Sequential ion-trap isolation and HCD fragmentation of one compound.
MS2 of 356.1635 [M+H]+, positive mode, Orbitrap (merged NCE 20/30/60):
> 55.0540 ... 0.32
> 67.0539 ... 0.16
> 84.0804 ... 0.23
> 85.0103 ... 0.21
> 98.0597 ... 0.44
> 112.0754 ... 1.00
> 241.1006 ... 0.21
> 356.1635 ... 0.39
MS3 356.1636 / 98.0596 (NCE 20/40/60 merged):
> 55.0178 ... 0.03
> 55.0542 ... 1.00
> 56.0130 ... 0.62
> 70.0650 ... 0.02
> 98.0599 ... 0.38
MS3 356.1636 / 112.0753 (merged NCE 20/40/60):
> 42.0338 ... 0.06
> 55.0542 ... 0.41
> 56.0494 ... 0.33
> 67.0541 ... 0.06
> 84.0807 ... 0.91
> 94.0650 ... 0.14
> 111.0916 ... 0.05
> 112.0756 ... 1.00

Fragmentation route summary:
C16H26N3O4S+, minus C11H18N2O3S gives C5H8NO+
C16H26N3O4S+, minus C10H16N2O3S gives C6H10NO+
1. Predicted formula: C16H25N3O4S
2. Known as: rac-(2R,4R)-4-[1-(pyrrolidine-1-carbonyl)piperidine-4-amido]thiolane-2-carboxylic acid
3. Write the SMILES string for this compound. O=C(NC1CSC(C(=O)O)C1)C1CCN(C(=O)N2CCCC2)CC1
